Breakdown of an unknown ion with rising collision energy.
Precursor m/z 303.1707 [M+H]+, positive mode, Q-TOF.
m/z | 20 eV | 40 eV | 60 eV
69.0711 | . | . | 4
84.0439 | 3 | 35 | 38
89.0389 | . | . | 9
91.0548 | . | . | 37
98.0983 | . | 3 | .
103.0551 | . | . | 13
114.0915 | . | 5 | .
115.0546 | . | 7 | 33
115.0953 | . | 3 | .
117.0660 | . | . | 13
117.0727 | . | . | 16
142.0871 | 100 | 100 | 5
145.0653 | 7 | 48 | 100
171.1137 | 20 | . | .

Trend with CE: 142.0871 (C7H12NO2+) dominant early, 145.0653 (C10H9O+) dominant late.
Question: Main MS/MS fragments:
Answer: 171.1137 C8H15N2O2+, 145.0653 C10H9O+, 142.0871 C7H12NO2+, 117.0727 C9H9+, 117.0660 C4H9N2O2+, 115.0546 C9H7+, 103.0551 C8H7+, 91.0548 C7H7+
Question: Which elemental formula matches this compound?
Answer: C17H22N2O3
Question: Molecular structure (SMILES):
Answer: Cc1oc2ccccc2c1CNC(=O)N1CC(C)OC(C)C1
